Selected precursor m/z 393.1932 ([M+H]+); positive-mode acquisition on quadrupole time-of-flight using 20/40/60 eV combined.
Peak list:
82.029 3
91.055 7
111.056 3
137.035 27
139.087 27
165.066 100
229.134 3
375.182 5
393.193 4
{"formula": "C22H24N4O3", "groups": "amide, benzene ring, pyridine, pyrazole", "smiles": "CCn1ccc(=O)c(NC(=O)C2CCOC2c2cnn(Cc3ccccc3)c2)c1", "name": "(2S,3S)-2-(1-benzyl-1H-pyrazol-4-yl)-N-(1-ethyl-4-oxo-1,4-dihydropyridin-3-yl)oxolane-3-carboxamide"}
